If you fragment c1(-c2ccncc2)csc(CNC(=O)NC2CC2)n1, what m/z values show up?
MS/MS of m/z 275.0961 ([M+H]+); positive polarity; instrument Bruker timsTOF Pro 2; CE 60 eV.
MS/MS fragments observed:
INTENSE [>30%] at m/z 104.050 176.041 [C9H8N2S+].
MODERATE [5-30%] at m/z 131.061 135.014 136.022 163.033 [C8H7N2S+] 175.033 [C9H7N2S+] 218.039 [C10H8N3OS+].
